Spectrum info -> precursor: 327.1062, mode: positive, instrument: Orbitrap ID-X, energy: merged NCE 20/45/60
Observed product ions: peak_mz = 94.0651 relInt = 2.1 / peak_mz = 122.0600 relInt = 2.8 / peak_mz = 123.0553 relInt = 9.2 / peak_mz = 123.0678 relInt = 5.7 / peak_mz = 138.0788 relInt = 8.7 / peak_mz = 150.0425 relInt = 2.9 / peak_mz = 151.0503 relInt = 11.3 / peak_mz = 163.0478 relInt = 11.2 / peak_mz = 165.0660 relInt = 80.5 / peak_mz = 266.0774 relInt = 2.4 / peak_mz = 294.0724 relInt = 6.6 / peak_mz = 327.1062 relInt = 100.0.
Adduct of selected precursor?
[M+H]+
Molecular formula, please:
C14H13F3N4O2
Proposed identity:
N-[(2-Methoxypyridin-4-yl)methyl]-2-methyl-6-(trifluoromethyl)pyrimidine-4-carboxamide
Proposed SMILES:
COc1cc(CNC(=O)c2cc(C(F)(F)F)nc(C)n2)ccn1
